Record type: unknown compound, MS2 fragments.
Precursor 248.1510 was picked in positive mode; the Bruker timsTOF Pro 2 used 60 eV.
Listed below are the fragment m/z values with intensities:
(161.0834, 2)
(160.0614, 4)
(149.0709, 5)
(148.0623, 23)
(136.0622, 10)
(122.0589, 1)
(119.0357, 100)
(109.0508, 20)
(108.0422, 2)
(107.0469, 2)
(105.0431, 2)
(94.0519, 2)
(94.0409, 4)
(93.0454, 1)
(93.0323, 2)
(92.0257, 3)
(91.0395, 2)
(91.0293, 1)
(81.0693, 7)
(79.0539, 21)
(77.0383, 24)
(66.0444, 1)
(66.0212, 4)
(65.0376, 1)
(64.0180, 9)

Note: [M+H]+ assumed; M = 248.1510 - 1.0073 = 247.1437 Da.
Got 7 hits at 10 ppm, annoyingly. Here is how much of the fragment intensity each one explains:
C12H17N5O +1.7 ppm, 99%
C10H22N3O2P -5.0 ppm, 78%
C11H21NO5 +7.1 ppm, 67%
The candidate C12H17N5O wins on explained fragment intensity; error +1.7 ppm, RDBE 7.
The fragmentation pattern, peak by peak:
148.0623 C6H6N5+, loss of C6H12O
136.0622 C5H6N5+, loss of C7H12O
119.0357 C5H3N4+, loss of C7H15NO
79.0539 C6H7+, loss of C6H11N5O
77.0383 C6H5+, loss of C6H13N5O
Q: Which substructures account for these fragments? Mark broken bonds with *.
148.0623 *CNc1ncnc2[nH]ncc12
136.0622 *Nc1ncnc2[nH]ncc12
119.0357 *c1ncnc2[nH]ncc12
79.0539 *CCC1CC(*)C1
Final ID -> COC1CC(CCNc2ncnc3[nH]ncc23)C1 | C12H17N5O
